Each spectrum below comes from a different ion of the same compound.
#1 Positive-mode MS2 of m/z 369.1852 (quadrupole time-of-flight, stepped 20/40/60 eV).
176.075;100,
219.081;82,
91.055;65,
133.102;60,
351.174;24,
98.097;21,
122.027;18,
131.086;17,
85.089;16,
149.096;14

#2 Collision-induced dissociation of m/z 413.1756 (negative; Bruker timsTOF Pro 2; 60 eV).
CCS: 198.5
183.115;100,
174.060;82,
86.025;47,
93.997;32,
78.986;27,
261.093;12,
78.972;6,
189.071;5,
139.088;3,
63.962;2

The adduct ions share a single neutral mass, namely 368.1779 from 369.1852 as [M+H]+; 368.1774 from 413.1756 as [M+HCOO]-.
1. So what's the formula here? C18H28N2O4S
2. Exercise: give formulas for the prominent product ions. from the [M+HCOO]- precursor, 183.115 C9H15N2O2-, 174.060 C7H12NO2S-, 93.997 CH4NO2S-, 86.025 C3H4NO2-, 78.986 CH3O2S-
3. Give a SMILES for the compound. CC(c1ccccc1)C(C)(O)C(=O)NCC1CCN(S(C)(=O)=O)CC1
